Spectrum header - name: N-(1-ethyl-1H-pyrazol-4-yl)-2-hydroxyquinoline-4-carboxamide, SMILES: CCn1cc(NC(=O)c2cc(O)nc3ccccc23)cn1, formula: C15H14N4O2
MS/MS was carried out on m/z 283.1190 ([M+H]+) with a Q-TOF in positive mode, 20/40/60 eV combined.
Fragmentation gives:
strong [over 30%] | 283.1192 [C15H15N4O2+],116.0503 [C8H6N+]
medium [5 to 30%] | 144.0454 [C9H6NO+],145.0527,172.0404 [C10H6NO2+],89.0390,255.0868 [C13H11N4O2+],127.0419 [C9H5N+]
CCS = 173.5
